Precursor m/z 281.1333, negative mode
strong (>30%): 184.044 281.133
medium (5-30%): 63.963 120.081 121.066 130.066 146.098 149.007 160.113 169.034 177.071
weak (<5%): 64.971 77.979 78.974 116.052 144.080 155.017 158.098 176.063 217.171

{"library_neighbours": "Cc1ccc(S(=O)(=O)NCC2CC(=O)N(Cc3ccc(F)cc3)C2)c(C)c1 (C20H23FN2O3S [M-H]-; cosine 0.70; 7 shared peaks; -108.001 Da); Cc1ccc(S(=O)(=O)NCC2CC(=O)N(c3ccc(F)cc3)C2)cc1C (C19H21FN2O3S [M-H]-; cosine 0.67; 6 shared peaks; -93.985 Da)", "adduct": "[M-H]-", "formula": "C14H22N2O2S", "precursor_ion": "C14H21N2O2S-", "rdbe": "5", "smiles": "CCc1ccccc1S(=O)(=O)NC1CCNCC1C", "instrument": "Bruker timsTOF Pro 2", "collision_energy": "40 eV", "ccs": "164.8"}
